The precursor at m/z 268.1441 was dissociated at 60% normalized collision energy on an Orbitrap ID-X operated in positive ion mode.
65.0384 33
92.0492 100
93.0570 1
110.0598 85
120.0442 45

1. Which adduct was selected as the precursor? [M+H]+
2. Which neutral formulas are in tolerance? C8H21N5O3S (+1.2 ppm), C16H17N3O (-1.3 ppm), C8H19ClFN7 (-2.3 ppm), C11H17F4N3 (+3.6 ppm), C9H14FN9 (+4.5 ppm)
3. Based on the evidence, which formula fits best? C16H17N3O
4. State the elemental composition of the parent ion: C16H18N3O+
5. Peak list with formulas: 120.0442 C7H6NO+, 92.0492 C6H6N+
6. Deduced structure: Cc1cncc(C(=O)NC2Cc3ccccc3C2N)c1
7. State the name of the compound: N-[(1R,2R)-1-amino-2,3-dihydro-1H-inden-2-yl]-5-methylpyridine-3-carboxamide
